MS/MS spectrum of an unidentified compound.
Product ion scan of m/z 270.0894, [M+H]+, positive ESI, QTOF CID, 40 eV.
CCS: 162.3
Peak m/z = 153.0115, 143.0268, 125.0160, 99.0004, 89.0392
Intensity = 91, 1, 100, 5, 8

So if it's [M+H]+, the molecule itself is 270.0894 - 1.0073 = 269.0821 Da.
Mass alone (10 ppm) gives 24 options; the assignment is C13H16ClNO3, error +0.9 ppm, RDBE 6.
Going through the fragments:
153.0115 C8H6ClO+, loss of C5H11NO2
125.0160 C7H6Cl+, loss of C6H11NO3; chlorobenzyl
89.0392 C7H5+, loss of C6H12ClNO3
Here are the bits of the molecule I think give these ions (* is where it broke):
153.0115 *C(=O)c1cc(C)cc(Cl)c1
125.0160 *c1cc(C)cc(Cl)c1
89.0392 *c1cc(*)cc(C)c1
So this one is (2R)-2-[(3-chloro-5-methylphenyl)formamido]-3-methylbutanoic acid, C13H16ClNO3, with SMILES Cc1cc(Cl)cc(C(=O)NC(C(=O)O)C(C)C)c1.
